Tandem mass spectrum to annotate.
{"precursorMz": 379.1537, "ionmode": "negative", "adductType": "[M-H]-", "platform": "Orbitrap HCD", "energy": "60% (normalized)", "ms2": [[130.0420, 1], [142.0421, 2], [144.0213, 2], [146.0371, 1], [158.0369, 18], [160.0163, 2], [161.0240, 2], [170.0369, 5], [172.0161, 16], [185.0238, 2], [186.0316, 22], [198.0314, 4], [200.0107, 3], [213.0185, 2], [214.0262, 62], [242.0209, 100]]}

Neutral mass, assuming [M-H]-: 379.1537 + 1.0073 = 380.1610 Da.
Against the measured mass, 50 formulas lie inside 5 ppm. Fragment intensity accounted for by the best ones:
C17H25N4O4P -1.0 ppm, 100%
C18H25ClN4O3 -1.4 ppm, 100%
C21H26F2O2S -3.1 ppm, 100%
C23H24O5 -3.7 ppm, 100%
Rather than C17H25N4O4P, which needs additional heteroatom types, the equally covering C23H24O5 is selected (-3.7 ppm, RDBE 12).
Product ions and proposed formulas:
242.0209 C13H6O5-, loss of C10H17
214.0262 C12H6O4-, loss of C11H17O
198.0314 C12H6O3-, loss of C11H17O2
Origin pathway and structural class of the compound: Shikimates and Phenylpropanoids > Xanthones
Conclusion: 7-[(2E)-3,7-dimethylocta-2,6-dienoxy]-1,3-dihydroxyxanthen-9-one, C23H24O5, CC(C)=CCCC(C)=CCOc1ccc2oc3cc(O)cc(O)c3c(=O)c2c1.
